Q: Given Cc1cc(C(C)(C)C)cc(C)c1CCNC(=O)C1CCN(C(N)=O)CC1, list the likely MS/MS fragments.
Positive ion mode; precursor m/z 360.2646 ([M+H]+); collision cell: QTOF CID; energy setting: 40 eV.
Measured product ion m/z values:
84.081, 0.54 = C5H10N+; 94.066, 0.02 = C6H8N+;
112.077, 0.34 = C6H10NO+; 127.087, 0.04 = C6H11N2O+;
131.086, 0.02 = C10H11+; 133.102, 0.61 = C10H13+;
147.118, 0.04 = C11H15+; 174.141, 0.04 = C13H18+;
181.098, 0.34 = C9H13N2O2+; 189.165, 1.00 = C14H21+;
287.176, 0.12 = C17H23N2O2+
CCS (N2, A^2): 191.0
